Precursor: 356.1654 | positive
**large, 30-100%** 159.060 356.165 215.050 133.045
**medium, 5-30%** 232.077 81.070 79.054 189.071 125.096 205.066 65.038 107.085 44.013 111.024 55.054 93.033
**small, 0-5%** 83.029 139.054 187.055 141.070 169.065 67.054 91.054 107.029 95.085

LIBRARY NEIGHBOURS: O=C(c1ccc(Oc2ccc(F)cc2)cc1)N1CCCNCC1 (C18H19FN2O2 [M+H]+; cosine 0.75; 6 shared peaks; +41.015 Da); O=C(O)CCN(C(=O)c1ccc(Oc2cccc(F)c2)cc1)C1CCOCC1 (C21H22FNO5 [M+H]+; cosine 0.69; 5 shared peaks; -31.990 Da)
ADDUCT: [M+H]+
CANDIDATE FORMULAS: C21H22FNO3 (-0.7 ppm), C12H24F2N5O3P (-1.0 ppm), C13H26FN3O5S (+1.1 ppm), C15H23FN5O2P (+2.2 ppm), C8H21F4N7O4 (-2.8 ppm); 29 CHNOPSFCl formulas within 5 ppm
FORMULA: C21H22FNO3
PRECURSOR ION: C21H23FNO3+
SMILES: C12(CCOCC1)CCC2NC(=O)c1cccc(Oc2ccc(F)cc2)c1
INSTRUMENT: Orbitrap ID-X, MSn scans merged into one pseudo-MS2
COLLISION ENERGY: NCE 15/20/40/60 merged
